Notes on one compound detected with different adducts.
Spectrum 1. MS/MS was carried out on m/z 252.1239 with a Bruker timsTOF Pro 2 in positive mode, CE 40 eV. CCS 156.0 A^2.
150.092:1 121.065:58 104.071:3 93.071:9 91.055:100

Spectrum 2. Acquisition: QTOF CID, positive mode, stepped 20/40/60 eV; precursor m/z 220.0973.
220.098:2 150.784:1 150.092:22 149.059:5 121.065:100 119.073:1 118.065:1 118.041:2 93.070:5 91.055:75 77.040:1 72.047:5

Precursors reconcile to 251.1166 from 252.1239 as [M+H]+, 251.1162 from 220.0973 as [M+H-CH3OH]+.
Top-ranked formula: C13H17NO4
Peak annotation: from the [M+H]+ precursor, 121.065 C8H9O+; 104.071 C4H10NO2+; 93.071 C7H9+; 91.055 C7H7+
Which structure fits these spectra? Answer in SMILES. COC(=O)CCNC(=O)Cc1ccccc1OC
